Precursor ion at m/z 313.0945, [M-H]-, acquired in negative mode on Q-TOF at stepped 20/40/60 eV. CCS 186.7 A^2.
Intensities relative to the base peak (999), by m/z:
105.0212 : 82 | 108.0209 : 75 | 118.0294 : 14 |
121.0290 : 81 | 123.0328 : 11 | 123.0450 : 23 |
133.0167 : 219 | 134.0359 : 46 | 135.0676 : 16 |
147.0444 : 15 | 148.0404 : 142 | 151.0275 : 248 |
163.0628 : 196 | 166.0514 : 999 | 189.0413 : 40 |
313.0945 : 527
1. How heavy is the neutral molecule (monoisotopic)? 314.1015
2. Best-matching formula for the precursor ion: C15H13N4O4-
3. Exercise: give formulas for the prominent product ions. 166.0514 C8H8NO3-, 163.0628 C7H7N4O-, 148.0404 C8H6NO2-
4. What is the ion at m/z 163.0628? C7H7N4O-
5. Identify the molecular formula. C15H14N4O4
6. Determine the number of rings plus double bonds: 11
7. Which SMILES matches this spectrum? COc1ccc(C(=O)NCc2nc(-c3ccco3)n[nH]2)c(O)c1
